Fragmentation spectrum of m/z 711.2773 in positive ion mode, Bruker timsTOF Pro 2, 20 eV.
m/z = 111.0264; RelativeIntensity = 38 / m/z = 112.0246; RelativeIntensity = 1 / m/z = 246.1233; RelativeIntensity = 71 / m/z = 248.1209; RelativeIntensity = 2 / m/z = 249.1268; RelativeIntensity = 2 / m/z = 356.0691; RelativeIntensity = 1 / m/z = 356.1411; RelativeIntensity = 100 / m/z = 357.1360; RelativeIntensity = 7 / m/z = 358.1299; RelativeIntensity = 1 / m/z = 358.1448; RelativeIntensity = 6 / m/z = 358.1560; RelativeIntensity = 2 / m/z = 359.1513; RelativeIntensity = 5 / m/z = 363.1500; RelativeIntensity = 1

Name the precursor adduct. [2M+H]+. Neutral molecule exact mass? 355.1354. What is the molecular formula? C19H21N3O2S. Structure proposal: N(C(=O)c1nn(CC(C)C)c(=O)c2ccccc12)C(C)c1cccs1. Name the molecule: 3-(2-methylpropyl)-4-oxo-N-[1-(thiophen-2-yl)ethyl]-3,4-dihydrophthalazine-1-carboxamide.
